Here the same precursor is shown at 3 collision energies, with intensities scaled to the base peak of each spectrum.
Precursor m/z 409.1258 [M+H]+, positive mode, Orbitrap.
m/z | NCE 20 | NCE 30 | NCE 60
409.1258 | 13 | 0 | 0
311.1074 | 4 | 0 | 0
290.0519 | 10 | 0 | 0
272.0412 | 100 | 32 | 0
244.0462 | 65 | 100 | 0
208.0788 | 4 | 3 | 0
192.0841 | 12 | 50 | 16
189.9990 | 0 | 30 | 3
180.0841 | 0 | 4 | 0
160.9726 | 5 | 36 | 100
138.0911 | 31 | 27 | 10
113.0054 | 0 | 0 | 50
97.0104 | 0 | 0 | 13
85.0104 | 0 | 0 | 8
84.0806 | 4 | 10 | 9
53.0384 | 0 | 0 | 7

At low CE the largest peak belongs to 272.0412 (C11H14NO3S2+); by high CE, 160.9726 (C5H5O2S2+) is largest.
FRAGMENTS	272.0412 C11H14NO3S2+, 244.0462 C10H14NO2S2+, 189.9990 C6H8NO2S2+, 160.9726 C5H5O2S2+, 138.0911 C8H12NO+, 97.0104 C5H5S+
FORMULA	C19H24N2O4S2
SMILES	N(C(=O)C1CCCN(S(=O)(=O)c2ccc(C)s2)C1)c1ccc(OC)c(C)c1
